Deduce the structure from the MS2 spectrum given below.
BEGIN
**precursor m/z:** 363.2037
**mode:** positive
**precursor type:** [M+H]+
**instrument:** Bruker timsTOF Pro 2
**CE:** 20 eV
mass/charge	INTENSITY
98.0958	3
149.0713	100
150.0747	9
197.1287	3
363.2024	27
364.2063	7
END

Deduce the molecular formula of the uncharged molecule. C18H26N4O4
Connectivity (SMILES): C1CCN(C(=O)c2ccc(N(C)C)nc2)CCC1N(CC(=O)O)C(C)=O
